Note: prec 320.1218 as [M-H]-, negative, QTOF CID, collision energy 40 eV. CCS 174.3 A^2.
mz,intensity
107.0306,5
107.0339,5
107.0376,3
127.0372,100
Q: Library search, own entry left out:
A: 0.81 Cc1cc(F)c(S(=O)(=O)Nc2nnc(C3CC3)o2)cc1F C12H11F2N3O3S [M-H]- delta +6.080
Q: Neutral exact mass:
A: 321.1289
Q: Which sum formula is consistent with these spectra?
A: C16H17F2N3O2
Q: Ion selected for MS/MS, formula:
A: C16H16F2N3O2-
Q: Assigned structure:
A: C1COC(c2nccn2C)C1NC(=O)Cc1ccc(F)c(F)c1
